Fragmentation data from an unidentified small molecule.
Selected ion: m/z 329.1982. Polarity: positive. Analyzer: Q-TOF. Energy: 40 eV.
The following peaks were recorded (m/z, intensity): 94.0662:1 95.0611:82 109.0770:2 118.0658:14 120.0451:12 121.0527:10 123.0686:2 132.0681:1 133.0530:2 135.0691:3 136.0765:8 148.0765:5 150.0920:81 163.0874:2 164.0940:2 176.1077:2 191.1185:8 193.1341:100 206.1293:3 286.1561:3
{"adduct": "[M+H]+", "formula": "C18H24N4O2", "smiles": "n1(C)cc(CCC(=O)N2CCN(c3ccccc3OC)CC2)cn1"}
